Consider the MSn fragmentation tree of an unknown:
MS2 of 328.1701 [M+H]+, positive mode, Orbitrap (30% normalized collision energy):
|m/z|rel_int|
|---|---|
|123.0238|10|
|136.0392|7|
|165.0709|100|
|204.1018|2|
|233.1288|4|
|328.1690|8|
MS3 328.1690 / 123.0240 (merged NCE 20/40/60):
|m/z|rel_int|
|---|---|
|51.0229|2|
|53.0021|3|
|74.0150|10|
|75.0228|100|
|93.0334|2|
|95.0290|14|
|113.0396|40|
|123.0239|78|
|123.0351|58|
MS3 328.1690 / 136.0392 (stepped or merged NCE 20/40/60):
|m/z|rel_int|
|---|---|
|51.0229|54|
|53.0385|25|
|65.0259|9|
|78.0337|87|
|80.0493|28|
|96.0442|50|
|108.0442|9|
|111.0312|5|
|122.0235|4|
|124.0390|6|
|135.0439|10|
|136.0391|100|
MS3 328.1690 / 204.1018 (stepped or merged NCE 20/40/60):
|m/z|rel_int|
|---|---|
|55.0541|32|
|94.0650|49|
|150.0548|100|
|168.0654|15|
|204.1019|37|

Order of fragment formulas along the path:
C20H23FNO2+, minus C13H19NO gives C7H4FO+
C20H23FNO2+, minus C8H9F gives C12H14NO2+
Give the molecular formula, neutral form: C20H22FNO2. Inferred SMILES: O=C(CCCN1CCOC(c2ccccc2)C1)c1ccc(F)cc1.
